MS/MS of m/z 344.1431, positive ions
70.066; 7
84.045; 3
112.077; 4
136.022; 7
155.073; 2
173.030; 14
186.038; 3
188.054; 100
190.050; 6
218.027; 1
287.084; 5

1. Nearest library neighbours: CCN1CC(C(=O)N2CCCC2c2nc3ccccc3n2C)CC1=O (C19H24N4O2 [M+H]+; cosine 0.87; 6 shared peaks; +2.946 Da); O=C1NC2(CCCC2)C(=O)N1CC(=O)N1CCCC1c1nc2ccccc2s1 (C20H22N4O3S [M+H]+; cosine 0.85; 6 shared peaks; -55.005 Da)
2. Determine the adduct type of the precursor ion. [M+H]+
3. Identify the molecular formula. C18H21N3O2S
4. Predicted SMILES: C1C(=O)N(CC)CC1C(=O)N1CCCC1c1nc2ccccc2s1
5. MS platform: Bruker timsTOF Pro 2
6. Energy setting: 40 eV
7. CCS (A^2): 176.1
